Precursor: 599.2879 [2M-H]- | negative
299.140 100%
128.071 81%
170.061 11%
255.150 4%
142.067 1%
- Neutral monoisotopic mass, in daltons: 300.1474
- Formula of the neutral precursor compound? C17H20N2O3
- Precursor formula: C34H39N4O6-
- Determine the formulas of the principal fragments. 299.140 C17H19N2O3-, 255.150 C16H19N2O-, 170.061 C11H8NO-, 128.071 C6H10NO2-
- What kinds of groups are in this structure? carboxylic acid, amide, benzene ring, indole, piperidine
- Candidate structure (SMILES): Cc1ccc2c(CC(=O)N3CCCC(C(=O)O)C3)c[nH]c2c1
- Instrument: Bruker timsTOF Pro 2
- Energy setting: 40 eV
- Collision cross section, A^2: 234.6
